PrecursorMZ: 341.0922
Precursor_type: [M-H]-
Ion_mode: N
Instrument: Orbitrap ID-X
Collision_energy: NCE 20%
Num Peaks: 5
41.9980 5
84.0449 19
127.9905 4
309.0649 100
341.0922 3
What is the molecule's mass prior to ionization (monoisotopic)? 342.0982
Which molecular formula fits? C15H19ClN2O5
Which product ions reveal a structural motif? 41.9980 = cyanate
Connectivity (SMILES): COC(=O)CCCNC(=O)c1cnc(OC2CCOC2)c(Cl)c1
